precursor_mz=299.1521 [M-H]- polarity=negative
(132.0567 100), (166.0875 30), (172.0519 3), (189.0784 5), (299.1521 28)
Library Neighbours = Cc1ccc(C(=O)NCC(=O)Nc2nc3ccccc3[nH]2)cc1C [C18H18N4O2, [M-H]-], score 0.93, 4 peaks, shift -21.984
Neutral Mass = 300.1586
Formula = C16H20N4O2
Fragments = 189.0784 C9H9N4O-, 166.0875 C9H12NO2-, 132.0567 C7H6N3-
Smiles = c1ccc2[nH]c(NC(=O)CNC(=O)C3CCCCC3)nc2c1
Instrument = Orbitrap ID-X
Collision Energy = NCE 30%
